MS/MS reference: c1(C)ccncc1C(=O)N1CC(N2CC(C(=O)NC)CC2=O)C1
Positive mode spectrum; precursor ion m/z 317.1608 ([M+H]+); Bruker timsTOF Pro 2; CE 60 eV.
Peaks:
140.072 0.05 "C7H10NO2+"; 126.056 0.06 "C6H8NO2+"; 122.059 0.04 "C7H8NO+"; 120.045 0.57 "C7H6NO+"; 119.061 0.03 "C7H7N2+"; 94.066 0.06 "C6H8N+"; 92.050 1.00 "C6H6N+"; 86.060 0.02 "C4H8NO+"; 82.065 0.02 "C5H8N+"; 65.039 0.13
